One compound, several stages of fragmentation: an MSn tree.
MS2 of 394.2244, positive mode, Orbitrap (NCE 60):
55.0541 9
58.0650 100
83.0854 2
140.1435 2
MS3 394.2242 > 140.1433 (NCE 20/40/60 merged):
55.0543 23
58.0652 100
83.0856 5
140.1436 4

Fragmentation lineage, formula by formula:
C22H28N5O2+ -(C13H10N4O2)-> C9H18N+
1. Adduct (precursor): [M+H]+
2. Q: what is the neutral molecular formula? C22H27N5O2
3. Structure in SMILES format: C1(C)(C)CC(Oc2ccc(-c3ccc(-c4cn[nH]c4)cc3O)nn2)CC(C)(C)N1
4. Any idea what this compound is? Branaplam
